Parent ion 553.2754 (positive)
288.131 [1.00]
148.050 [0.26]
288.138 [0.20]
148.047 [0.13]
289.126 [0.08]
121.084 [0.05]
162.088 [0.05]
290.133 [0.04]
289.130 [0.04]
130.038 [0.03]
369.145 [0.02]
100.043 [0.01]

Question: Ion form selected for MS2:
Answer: [2M+Na]+
Question: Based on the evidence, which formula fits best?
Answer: C13H19N3O3
Question: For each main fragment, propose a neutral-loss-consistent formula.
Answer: 288.131 C13H19N3NaO3+; 162.088 C8H13NNaO+; 148.050 C7H6N3O+
Question: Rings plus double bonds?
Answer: 6
Question: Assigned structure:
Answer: C1CCCC(CC(=O)O)(NC(=O)c2cnn(C)c2)C1
Question: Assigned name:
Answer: 2-[1-(1-methyl-1H-pyrazole-4-amido)cyclohexyl]acetic acid
Question: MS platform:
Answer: Bruker timsTOF Pro 2
Question: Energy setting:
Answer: 40 eV
Question: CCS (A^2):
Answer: 234.6
